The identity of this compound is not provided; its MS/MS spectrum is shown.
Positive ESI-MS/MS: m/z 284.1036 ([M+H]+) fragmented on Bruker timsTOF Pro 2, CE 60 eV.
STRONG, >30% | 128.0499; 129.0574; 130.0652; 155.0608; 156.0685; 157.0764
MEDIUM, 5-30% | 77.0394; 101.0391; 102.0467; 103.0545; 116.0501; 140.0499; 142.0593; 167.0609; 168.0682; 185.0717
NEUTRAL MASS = 283.0957
PRECURSOR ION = C15H14N3O3+
FRAGMENTS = 157.0764 C10H9N2+, 156.0685 C10H8N2+, 155.0608 C10H7N2+, 130.0652 C9H8N+, 129.0574 C9H7N+
DIAGNOSTIC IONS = 77.0394 = phenyl
FORMULA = C15H13N3O3
RDBE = 11
GROUPS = amide; benzene ring; pyridine
SMILES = Cc1cc(OCC(=O)Nc2cccc3cccnc23)no1
NAME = 2-[(5-methyl-1,2-oxazol-3-yl)oxy]-N-(quinolin-8-yl)acetamide
